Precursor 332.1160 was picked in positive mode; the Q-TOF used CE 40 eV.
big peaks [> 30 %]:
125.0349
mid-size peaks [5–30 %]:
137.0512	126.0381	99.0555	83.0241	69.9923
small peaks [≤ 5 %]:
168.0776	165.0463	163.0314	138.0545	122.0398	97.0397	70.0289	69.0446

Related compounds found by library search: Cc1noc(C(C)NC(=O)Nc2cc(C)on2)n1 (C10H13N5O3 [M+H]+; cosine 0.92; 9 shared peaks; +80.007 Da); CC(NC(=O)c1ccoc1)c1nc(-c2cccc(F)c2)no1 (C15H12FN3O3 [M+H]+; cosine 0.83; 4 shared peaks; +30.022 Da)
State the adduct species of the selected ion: [M+H]+
Which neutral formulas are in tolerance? C9H22ClN5O4S (+1.9 ppm), C15H14FN5O3 (+2.0 ppm), C18H21NOS2 (+6.8 ppm), C12H18FN5O3S (-8.2 ppm); 57 CHNOPSFCl formulas within 10 ppm
What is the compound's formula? C15H14FN5O3
Formula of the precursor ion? C15H15FN5O3+
Identify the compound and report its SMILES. Cc1cc(NC(=O)NC(C)c2nc(-c3ccc(F)cc3)no2)no1
Compound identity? 1-{1-[3-(4-fluorophenyl)-1,2,4-oxadiazol-5-yl]ethyl}-3-(5-methyl-1,2-oxazol-3-yl)urea
